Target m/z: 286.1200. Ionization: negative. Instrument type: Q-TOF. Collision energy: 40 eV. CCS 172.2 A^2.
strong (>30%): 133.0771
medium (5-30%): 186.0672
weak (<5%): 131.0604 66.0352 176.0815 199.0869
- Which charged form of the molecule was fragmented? [M-H]-
- What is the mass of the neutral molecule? 287.1270
- Possible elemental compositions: C15H17N3O3 (+1.0 ppm), C8H23ClN5O2P (-1.8 ppm), C10H20F3N3OS (-2.2 ppm), C12H21ClF3NO (+3.1 ppm), C8H22N3O6P (+9.2 ppm); 29 CHNOPSFCl formulas within 10 ppm
- Proposed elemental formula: C15H17N3O3
- Give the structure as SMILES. C12(C(=O)O)CC(NC(=O)c3cnc(C4CC4)nc3C)C1C2
